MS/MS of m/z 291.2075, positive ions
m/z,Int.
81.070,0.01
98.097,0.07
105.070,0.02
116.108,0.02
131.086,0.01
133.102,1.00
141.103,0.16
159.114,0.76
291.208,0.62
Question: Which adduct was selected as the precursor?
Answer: [M+H]+
Question: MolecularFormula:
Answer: C17H26N2O2
Question: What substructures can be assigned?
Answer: alcohol; urea; benzene ring
Question: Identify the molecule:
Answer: 1-[1-(3,5-dimethylphenyl)ethyl]-3-(4-hydroxycyclohexyl)urea
Question: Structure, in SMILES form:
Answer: Cc1cc(C)cc(C(C)NC(=O)NC2CCC(O)CC2)c1
Question: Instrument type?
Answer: Bruker timsTOF Pro 2
Question: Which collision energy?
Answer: 20 eV
Question: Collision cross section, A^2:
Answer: 175.9
